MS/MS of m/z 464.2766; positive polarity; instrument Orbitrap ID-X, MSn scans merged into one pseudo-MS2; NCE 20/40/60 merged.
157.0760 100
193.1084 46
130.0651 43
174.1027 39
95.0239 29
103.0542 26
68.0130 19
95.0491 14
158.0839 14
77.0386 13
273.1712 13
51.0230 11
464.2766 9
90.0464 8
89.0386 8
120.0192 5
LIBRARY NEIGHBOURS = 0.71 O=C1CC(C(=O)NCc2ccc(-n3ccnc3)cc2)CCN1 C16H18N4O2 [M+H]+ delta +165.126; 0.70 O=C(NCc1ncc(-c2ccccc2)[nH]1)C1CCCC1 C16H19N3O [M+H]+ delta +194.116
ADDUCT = [M+H]+
FORMULA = C25H33N7O2
FRAGMENTS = 193.1084 C9H13N4O+; 174.1027 C10H12N3+; 157.0760 C10H9N2+
DIAGNOSTIC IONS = 77.0386 = phenyl
SMILES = C(C)CCNc1ncc(C(=O)NCc2ccc(-n3ccnc3)cc2)c(NC2CCC(O)CC2)n1
